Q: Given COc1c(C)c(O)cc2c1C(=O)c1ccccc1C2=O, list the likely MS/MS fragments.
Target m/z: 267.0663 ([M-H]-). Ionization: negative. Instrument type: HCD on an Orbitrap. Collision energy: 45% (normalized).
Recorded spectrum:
223.039, 6
224.047, 100
252.042, 14
267.065, 10
